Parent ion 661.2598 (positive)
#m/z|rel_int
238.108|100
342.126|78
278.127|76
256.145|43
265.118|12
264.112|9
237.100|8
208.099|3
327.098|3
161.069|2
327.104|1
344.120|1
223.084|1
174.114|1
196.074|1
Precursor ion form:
[2M+Na]+
Molecular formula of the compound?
C16H21N3O2S
Assign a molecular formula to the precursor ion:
C32H42N6NaO4S2+
Translate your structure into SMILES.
Cc1nn(-c2ccccc2)cc1C(=O)N(C)C(C)CS(C)=O
Molecule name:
N-(1-methanesulfinylpropan-2-yl)-N,3-dimethyl-1-phenyl-1H-pyrazole-4-carboxamide
Instrument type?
Bruker timsTOF Pro 2
Which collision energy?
60 eV
Collision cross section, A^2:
250.6
